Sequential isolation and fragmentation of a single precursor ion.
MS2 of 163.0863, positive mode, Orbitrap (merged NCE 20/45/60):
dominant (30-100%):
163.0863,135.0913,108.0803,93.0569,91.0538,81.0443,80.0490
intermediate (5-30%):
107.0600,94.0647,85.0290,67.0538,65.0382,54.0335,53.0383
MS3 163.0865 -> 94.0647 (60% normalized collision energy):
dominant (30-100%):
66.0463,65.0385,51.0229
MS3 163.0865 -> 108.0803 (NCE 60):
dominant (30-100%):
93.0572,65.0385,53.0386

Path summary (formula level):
C9H11N2O+ -(C2HNO)-> C7H10N+
Which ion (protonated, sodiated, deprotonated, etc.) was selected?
[M+H-H2O]+
What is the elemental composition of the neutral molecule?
C9H12N2O2
Annotation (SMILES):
O=C(O)c1n[nH]c2c1CCCCC2
